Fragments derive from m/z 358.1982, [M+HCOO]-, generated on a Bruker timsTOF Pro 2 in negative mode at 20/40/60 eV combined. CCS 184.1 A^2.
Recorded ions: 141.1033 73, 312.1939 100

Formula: C15H27N3O4
Q: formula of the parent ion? C16H28N3O6-
Fragment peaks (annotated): 312.1939 C15H26N3O4-; 141.1033 C7H13N2O-
Parent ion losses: CH2O2 (formic acid from the adduct) to 312.1939
Ring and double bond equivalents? 4
Top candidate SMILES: COCC(NC(=O)N1CCCC(CC(N)=O)C1)C1CCCO1
